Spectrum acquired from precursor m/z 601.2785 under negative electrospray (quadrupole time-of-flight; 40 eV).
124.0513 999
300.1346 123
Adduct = [2M-H]-
Formula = C16H19N3O3
Rdbe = 9
Smiles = CCC(CNC(=O)c1cnn(C)c1)(C(=O)O)c1ccccc1
